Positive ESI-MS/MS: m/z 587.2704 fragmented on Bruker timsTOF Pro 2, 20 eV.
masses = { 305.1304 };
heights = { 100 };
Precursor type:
[2M+Na]+
Provide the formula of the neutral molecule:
C14H22N2O2S
What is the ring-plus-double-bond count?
5
